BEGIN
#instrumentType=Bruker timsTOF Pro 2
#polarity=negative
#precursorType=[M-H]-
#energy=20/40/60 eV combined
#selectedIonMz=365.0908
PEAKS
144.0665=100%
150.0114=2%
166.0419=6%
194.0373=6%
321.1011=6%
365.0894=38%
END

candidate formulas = C17H19ClN2O5 (-0.5 ppm), C11H14N10O3S (+2.7 ppm), C24H12F2N2 (+3.3 ppm), C14H23ClN2O5S (-9.7 ppm); 139 CHNOPSFCl formulas within 10 ppm
formula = C17H19ClN2O5
groups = carboxylic acid; amide; lactam; benzene ring; morpholine; aryl chloride
smiles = O=C(O)CC1CN(C(=O)C2CCN(c3ccc(Cl)cc3)C2=O)CCO1
